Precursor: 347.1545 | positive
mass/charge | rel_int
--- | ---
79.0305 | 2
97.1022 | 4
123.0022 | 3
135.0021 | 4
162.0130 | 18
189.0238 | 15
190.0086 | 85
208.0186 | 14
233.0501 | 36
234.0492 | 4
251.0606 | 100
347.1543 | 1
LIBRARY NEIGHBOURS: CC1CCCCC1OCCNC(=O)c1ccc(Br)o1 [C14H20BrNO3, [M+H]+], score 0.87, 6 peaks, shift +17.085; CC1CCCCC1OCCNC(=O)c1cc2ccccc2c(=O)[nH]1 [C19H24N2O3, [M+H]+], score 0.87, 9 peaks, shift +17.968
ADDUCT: [M+H]+
FORMULA: C17H22N4O2S
FRAGMENTS: 251.0606 C10H11N4O2S+, 233.0501 C10H9N4OS+, 190.0086 C8H4N3OS+
NAME: N-{2-[(2-methylcyclohexyl)oxy]ethyl}-2-(pyrazin-2-yl)-1,3-thiazole-4-carboxamide
SMILES: c1(-c2nc(C(=O)NCCOC3CCCCC3C)cs2)cnccn1
INSTRUMENT: Bruker timsTOF Pro 2
COLLISION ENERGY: 20/40/60 eV combined
CCS: 188.3
